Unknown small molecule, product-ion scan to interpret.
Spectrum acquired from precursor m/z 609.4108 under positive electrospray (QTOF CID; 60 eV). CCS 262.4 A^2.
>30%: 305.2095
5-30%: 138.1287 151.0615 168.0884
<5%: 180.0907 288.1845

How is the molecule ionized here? [2M+H]+
Chemical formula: C15H24N6O
Structure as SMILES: CC1CC2(CCNCC2)CN1C(=O)c1nc2n(n1)CCCN2
